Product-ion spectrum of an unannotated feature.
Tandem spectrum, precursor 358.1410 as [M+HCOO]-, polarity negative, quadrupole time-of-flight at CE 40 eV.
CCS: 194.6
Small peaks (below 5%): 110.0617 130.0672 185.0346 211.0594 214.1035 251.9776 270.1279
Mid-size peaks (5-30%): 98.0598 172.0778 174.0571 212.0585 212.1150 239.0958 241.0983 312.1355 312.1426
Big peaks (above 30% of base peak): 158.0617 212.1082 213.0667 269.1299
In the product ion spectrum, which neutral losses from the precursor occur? CH2O2 (formic acid from the adduct) to 312.1355
Molecular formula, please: C17H19N3O3
What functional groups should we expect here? amide, benzene ring, pyridine, pyrrolidine
Which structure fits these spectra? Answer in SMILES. CC1CN(C(=O)c2cn(C)c(=O)c3ccccc23)CC1C(N)=O
Compound: (3S,4S)-4-methyl-1-(2-methyl-1-oxo-1,2-dihydroisoquinoline-4-carbonyl)pyrrolidine-3-carboxamide
